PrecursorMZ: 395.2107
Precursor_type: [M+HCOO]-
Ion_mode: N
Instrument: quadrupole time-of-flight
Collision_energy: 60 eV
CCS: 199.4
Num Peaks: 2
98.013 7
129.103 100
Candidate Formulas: C19H31N2O2P (+0.5 ppm), C18H27FN4O2 (+2.0 ppm), C21H26N4O (+5.2 ppm), C13H30N6O3S (+7.1 ppm); 30 CHNOPSFCl formulas within 10 ppm
Formula: C18H27FN4O2
Precursor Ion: C19H28FN4O4-
Fragments: 129.103 C6H13N2O-
Smiles: CC(C)(C)C(NC(=O)NCC1CCN(c2ccc(F)cc2)C1)C(N)=O
